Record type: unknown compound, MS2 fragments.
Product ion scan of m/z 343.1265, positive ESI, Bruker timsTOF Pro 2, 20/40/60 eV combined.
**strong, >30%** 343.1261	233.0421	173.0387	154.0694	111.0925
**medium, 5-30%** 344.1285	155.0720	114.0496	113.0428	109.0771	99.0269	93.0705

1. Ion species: [M+H]+
2. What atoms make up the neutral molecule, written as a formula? C14H22N4O2S2
3. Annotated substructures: sulfonamide; pyrazole; thiazole
4. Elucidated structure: Cc1nn(C)c(C)c1S(=O)(=O)NCc1nc(C(C)(C)C)cs1
